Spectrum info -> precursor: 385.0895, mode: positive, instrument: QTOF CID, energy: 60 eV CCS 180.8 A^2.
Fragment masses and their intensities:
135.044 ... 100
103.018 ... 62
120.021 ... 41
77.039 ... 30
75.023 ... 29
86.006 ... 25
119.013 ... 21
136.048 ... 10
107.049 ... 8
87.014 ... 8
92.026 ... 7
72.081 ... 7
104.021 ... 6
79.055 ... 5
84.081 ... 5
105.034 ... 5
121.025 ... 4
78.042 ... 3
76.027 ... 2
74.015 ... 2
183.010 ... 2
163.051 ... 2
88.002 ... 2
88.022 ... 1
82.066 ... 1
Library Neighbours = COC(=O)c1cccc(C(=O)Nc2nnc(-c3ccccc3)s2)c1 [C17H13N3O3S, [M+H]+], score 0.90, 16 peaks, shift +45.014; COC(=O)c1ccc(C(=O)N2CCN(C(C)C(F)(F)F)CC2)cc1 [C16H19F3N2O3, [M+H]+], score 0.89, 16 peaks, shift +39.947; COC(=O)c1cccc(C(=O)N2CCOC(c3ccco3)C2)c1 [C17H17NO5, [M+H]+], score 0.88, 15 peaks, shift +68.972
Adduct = [M+H]+
Formula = C16H20N2O5S2
Fragments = 135.044 C8H7O2+; 120.021 C7H4O2+; 119.013 C7H3O2+; 107.049 C7H7O+; 103.018 C7H3O+; 86.006 C3H4NS+; 77.039 C6H5+; 75.023 C6H3+
Rdbe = 8
Smiles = COC(=O)c1cccc(S(=O)(=O)N2CSCC2C(=O)N(C)C2CC2)c1
